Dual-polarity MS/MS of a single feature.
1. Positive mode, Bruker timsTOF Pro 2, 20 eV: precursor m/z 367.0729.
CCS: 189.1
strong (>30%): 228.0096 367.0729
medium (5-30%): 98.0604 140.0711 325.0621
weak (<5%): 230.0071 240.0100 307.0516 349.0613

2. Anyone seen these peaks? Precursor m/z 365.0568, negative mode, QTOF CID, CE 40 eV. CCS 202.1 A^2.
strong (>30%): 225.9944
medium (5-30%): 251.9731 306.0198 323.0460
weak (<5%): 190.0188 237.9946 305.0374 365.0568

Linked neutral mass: 366.0656 from 367.0729 as [M+H]+; 366.0641 from 365.0568 as [M-H]-
1. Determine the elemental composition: C16H16Cl2N4O2
2. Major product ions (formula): from the [M-H]- precursor, 323.0460 C14H13Cl2N4O-, 306.0198 C14H10Cl2N3O-, 251.9731 C10H4Cl2N3O-, 237.9946 C10H6Cl2N3-, 225.9944 C9H6Cl2N3-
3. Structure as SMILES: CC(=O)N1CCC(C(=O)Nc2cc(-c3cc(Cl)cc(Cl)c3)[nH]n2)C1
